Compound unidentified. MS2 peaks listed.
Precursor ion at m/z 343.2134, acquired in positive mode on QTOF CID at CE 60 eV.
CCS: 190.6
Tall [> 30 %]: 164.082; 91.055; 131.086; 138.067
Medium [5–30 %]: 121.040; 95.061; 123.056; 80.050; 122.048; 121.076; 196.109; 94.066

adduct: [M+H]+
diagnostic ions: 91.055 = benzyl/tropylium
formula: C19H26N4O2
smiles: CCC1c2ccccc2CN1C(=O)Nc1c(C)nn(CCOC)c1C
